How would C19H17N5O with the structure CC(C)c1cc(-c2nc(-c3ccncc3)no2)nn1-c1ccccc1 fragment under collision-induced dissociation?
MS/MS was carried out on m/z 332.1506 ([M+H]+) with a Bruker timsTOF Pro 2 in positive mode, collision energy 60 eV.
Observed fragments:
Major [30-100%]: 121.040. Moderate [5-30%]: 79.042 [C5H5N+], 105.045 [C6H5N2+]. Minor [0-5%]: 316.120 [C18H14N5O+].
Collision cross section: 194.5
